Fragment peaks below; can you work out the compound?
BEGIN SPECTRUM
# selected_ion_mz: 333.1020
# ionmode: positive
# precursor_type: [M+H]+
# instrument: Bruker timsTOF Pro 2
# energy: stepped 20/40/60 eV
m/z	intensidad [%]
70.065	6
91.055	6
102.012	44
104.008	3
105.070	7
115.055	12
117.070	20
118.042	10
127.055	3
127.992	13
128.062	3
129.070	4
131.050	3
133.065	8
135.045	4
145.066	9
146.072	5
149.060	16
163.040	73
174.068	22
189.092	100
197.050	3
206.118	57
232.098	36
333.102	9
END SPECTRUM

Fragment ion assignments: 206.118 C12H16NO2+; 189.092 C12H13O2+; 102.012 C2H4N3S+. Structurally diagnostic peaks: 70.065 = pyrrolinium (proline/pyrrolidine immonium). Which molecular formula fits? C15H16N4O3S. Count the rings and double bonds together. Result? 10. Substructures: urea, benzene ring, pyrrolidine. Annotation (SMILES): O=C(Nc1nncs1)N1CCCC1c1ccc2c(c1)OCCO2.
